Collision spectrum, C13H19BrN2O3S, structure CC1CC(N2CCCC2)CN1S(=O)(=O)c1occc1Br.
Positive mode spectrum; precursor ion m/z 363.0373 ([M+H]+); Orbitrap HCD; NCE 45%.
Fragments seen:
mz,intensity
56.0492,6
70.0647,3
82.0647,4
84.0804,5
96.0802,3
97.0882,3
98.0959,5
110.0960,5
111.0912,100
112.0990,33
124.1119,2
138.1272,4
160.9232,3
195.1125,5
208.8901,7
320.9896,5
